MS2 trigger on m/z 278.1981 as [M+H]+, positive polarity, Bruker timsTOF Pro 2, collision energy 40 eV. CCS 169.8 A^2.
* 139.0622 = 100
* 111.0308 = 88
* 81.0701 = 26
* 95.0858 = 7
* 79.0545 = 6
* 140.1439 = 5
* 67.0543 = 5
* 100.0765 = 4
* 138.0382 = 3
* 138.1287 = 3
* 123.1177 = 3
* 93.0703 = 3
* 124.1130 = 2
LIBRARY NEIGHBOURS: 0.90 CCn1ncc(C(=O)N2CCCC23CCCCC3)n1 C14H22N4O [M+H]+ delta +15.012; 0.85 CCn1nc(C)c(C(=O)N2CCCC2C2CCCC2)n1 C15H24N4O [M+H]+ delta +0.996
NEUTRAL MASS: 277.1903
FORMULA: C14H23N5O
PRECURSOR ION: C14H24N5O+
GROUPS: urea; piperidine
SMILES: CCn1cc(NC(=O)N2CCC(C)C3(CCC3)C2)nn1
